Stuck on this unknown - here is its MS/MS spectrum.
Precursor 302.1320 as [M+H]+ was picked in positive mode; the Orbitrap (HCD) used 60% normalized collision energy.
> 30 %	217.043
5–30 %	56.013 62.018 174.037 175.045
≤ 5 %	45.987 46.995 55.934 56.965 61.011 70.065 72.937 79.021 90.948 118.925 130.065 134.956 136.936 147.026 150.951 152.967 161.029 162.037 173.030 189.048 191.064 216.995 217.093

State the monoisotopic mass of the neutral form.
301.1249
Dominant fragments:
217.043 C11H9N2OS+, 191.064 C10H11N2S+, 175.045 C10H9NS+, 174.037 C10H8NS+, 56.013 C2H2NO+
From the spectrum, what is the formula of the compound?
C16H19N3OS
Functional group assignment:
urea, pyridine, thiophene
Structure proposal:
O=C(NCc1cncc(-c2cccs2)c1)NC1CCCC1
